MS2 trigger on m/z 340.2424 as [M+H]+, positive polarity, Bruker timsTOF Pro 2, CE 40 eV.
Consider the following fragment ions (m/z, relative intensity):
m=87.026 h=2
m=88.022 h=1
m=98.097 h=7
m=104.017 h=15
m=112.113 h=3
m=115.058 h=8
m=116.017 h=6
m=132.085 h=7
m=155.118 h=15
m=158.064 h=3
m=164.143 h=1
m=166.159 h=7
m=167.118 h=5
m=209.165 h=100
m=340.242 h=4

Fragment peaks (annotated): 209.165 C12H21N2O+; 166.159 C11H20N+; 155.118 C8H15N2O+; 115.058 C6H11S+; 104.017 C3H6NOS+. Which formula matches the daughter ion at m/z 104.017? C3H6NOS+. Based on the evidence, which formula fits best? C18H33N3OS. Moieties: tertiary amine; urea; thioether; piperidine. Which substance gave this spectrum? N-[1-(1-cyclobutylpiperidin-3-yl)ethyl]-5-methyl-1,4-thiazepane-4-carboxamide. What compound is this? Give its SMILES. N1(C(=O)NC(C)C2CCCN(C3CCC3)C2)CCSCCC1C.
